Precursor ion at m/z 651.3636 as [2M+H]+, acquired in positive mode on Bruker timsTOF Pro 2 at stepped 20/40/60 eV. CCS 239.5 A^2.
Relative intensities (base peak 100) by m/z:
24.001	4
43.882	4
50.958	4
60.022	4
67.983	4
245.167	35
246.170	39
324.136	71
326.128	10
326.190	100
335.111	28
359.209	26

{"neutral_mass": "325.1790", "formula": "C19H23N3O2", "fragments": "24.001 C2+", "smiles": "Cc1ncn(CC(=O)N(C)C2CCCc3ccccc32)c(=O)c1C", "name": "2-(4,5-dimethyl-6-oxo-1,6-dihydropyrimidin-1-yl)-N-methyl-N-(1,2,3,4-tetrahydronaphthalen-1-yl)acetamide"}
